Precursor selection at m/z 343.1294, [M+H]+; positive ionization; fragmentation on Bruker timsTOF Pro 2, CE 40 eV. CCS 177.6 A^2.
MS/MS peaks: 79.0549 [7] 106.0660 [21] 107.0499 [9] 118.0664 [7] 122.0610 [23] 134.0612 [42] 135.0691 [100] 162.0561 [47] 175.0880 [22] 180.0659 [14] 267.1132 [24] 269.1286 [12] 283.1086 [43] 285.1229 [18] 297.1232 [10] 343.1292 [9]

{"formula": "C18H18N2O5", "fragments": "283.1086 C16H15N2O3+; 267.1132 C16H15N2O2+; 175.0880 C10H11N2O+; 162.0561 C9H8NO2+; 135.0691 C8H9NO+; 134.0612 C8H8NO+; 122.0610 C7H8NO+; 106.0660 C7H8N+", "smiles": "c1(OCC(=O)O)ccc(N(C)C(=O)c2cc(C3CC3)[nH]c(=O)c2)cc1"}
